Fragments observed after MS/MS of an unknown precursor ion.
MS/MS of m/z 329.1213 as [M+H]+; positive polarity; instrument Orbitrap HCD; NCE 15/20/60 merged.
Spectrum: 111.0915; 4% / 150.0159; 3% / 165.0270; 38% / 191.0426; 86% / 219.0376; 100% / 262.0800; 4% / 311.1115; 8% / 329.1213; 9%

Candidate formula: C14H15F3N4O2
Q: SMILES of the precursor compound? CC(C(=O)NCCn1cccc1)n1nc(C(F)(F)F)ccc1=O
